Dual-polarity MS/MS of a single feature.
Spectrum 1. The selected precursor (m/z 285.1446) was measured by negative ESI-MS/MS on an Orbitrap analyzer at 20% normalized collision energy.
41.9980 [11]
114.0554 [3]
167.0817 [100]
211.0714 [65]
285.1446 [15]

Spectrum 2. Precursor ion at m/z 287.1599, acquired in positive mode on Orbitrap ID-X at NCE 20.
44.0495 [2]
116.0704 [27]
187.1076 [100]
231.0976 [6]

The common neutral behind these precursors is 286.1519 from 285.1446 as [M-H]-, 286.1526 from 287.1599 as [M+H]+.
Q: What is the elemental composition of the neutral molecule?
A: C13H22N2O5
Q: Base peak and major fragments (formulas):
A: from the [M+H]+ precursor, 231.0976 C9H15N2O5+, 187.1076 C8H15N2O3+, 116.0704 C5H10NO2+
Q: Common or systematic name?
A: Boc-ala-pro-oh
Q: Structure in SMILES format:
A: CC(NC(=O)OC(C)(C)C)C(=O)N1CCCC1C(=O)O
